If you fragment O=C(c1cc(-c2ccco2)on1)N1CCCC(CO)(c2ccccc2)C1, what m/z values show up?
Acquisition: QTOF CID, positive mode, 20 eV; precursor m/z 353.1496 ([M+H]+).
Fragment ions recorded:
335.139,100 <C20H19N2O3+>
91.054,30 <C7H7+>
157.102,29 <C12H13+>
110.060,26 <C6H8NO+>
353.150,23 <C20H21N2O4+>
179.046,13 <C8H7N2O3+>
200.108,13 <C13H14NO+>
129.070,11 <C10H9+>
191.046,9 <C9H7N2O3+>
267.113,8 <C16H15N2O2+>
163.051,6 <C8H7N2O2+>
172.113,5 <C12H14N+>
307.144,4 <C19H19N2O2+>
148.040,3 <C8H6NO2+>
239.118,3 <C15H15N2O+>
95.013,3
Collision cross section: 183.4
